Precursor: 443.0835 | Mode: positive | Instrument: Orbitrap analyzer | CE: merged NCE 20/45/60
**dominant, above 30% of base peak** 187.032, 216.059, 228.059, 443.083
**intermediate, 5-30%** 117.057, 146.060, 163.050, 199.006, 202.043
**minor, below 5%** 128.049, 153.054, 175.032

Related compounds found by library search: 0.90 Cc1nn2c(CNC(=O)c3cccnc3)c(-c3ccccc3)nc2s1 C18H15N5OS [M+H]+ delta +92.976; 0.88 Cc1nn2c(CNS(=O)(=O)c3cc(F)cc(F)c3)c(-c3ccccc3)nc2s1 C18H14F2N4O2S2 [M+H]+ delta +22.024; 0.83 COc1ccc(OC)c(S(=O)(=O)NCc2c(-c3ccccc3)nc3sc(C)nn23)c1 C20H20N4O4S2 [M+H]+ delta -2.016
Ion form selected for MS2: [M+H]+
Uncharged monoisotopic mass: 442.0769
Which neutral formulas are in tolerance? C20H18N4O4S2 (-1.6 ppm), C19H17ClF6O3 (-1.9 ppm), C25H15ClF4O (+3.3 ppm); 180 CHNOPSFCl formulas within 5 ppm
What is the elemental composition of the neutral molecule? C20H18N4O4S2
Give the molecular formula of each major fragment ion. 228.059 C12H10N3S+; 216.059 C11H10N3S+; 202.043 C10H8N3S+; 199.006 C8H7O4S+
Compound: N-({2-METHYL-6-PHENYLIMIDAZO[2,1-B][1,3,4]THIADIAZOL-5-YL}METHYL)-2,3-DIHYDRO-1,4-BENZODIOXINE-6-SULFONAMIDE
Top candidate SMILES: Cc1nn2c(CNS(=O)(=O)c3ccc4c(c3)OCCO4)c(-c3ccccc3)nc2s1
